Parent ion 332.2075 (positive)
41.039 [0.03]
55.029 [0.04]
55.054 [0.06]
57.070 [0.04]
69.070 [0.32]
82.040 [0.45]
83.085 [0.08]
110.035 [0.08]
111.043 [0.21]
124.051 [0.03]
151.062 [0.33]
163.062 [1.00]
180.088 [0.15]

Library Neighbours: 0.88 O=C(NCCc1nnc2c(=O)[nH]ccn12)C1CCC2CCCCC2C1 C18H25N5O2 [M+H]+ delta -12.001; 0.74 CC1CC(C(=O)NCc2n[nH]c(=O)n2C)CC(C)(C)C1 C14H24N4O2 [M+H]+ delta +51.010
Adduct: [M+H]+
Candidate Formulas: C17H33NOS2 (-0.4 ppm), C17H25N5O2 (-1.8 ppm), C12H28F3N5S (-4.6 ppm); 8 CHNOPSFCl formulas within 5 ppm
Formula: C17H25N5O2
Diagnostic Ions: 57.070 = butyl cation
Smiles: CC(C)C1CCC(C(=O)NCCc2nnc3c(=O)[nH]ccn23)CC1
Instrument: Orbitrap ID-X
Collision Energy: NCE 60%
